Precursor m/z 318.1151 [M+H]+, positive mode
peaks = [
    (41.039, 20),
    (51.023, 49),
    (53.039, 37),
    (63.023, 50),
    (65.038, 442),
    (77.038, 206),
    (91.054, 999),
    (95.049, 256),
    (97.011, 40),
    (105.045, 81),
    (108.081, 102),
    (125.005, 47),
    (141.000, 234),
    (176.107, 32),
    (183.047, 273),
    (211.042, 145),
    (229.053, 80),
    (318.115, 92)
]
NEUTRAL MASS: 317.1086
FORMULA: C17H19NO3S
PRECURSOR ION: C17H20NO3S+
DIAGNOSTIC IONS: 91.054 = benzyl/tropylium, 77.038 = phenyl
NAME: N-benzyl-4-(phenylsulfonyl)butanamide
SMILES: c1ccc(S(=O)(=O)CCCC(=O)NCc2ccccc2)cc1
INSTRUMENT: Orbitrap ID-X, MSn scans merged into one pseudo-MS2
COLLISION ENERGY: stepped or merged NCE 20/30/40/60
